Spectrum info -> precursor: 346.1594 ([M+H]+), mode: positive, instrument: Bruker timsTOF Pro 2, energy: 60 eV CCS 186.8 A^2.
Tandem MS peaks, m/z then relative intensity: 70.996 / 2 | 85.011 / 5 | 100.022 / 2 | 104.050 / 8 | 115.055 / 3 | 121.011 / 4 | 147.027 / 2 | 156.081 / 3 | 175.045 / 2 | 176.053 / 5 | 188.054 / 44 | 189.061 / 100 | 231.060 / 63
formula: C18H23N3O2S
smiles: Cc1nc(-c2ccccc2)sc1CNC(=O)N1CCCC(CO)C1
